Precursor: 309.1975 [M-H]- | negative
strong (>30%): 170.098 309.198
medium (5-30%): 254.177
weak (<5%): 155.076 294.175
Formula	C20H26N2O
Rdbe	9
Smiles	CCc1cccc2c(C3CCN(C(=O)C4(C)CC4)CC3)c[nH]c12
Instrument	Bruker timsTOF Pro 2
Collision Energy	40 eV
Ccs	213.3
